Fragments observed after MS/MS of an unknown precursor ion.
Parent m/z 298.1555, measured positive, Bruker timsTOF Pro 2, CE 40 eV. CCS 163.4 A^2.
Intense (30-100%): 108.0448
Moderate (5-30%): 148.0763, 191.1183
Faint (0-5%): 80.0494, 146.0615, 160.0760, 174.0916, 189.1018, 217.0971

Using [M+H]+, the arithmetic 298.1555 - 1.0073 gives 297.1482 Da for M.
Formula: C17H19N3O2, +1.7 ppm, RDBE 10 (one of 23 candidates at 10 ppm).
Candidate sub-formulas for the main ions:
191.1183 C11H15N2O+, loss of C6H5NO
160.0760 C10H10NO+, loss of C7H10N2O
148.0763 C9H10NO+, loss of C8H10N2O
108.0448 C6H6NO+, loss of C11H14N2O
80.0494 C5H6N+, loss of C12H14N2O2
Fragment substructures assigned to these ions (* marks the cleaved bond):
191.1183 *N1CC2CC(C1)c1cccc(=O)n1C2
148.0763 *C1CC(*)c2cccc(=O)n2C1
108.0448 *C(=O)c1c[nH]cc1C
80.0494 *c1c[nH]cc1C
So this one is (1R,9S)-11-(4-methyl-1H-pyrrole-3-carbonyl)-7,11-diazatricyclo[7.3.1.0,2,7]trideca-2,4-dien-6-one, C17H19N3O2, with SMILES Cc1c[nH]cc1C(=O)N1CC2CC(C1)c1cccc(=O)n1C2.
